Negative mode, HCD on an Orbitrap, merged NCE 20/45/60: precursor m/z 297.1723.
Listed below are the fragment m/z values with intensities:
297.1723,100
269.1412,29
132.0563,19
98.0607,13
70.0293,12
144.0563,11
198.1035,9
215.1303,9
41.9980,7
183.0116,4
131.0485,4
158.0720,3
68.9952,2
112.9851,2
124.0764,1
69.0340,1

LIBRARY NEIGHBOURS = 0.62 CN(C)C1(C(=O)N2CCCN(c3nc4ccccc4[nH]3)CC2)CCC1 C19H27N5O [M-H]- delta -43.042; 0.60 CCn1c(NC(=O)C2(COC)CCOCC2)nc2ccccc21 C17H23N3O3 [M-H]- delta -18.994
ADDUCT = [M-H]-
FORMULA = C17H22N4O
PRECURSOR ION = C17H21N4O-
SMILES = O=C(NC1CCN(c2nc3ccccc3[nH]2)CC1)C1CCC1
